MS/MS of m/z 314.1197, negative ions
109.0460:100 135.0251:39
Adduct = [M-H]-
Formula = C18H18FNO3
Precursor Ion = C18H17FNO3-
Smiles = O=C(Cc1ccc(F)cc1)Nc1cccc(C2OCCCO2)c1
Instrument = Orbitrap ID-X
Collision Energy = NCE 60
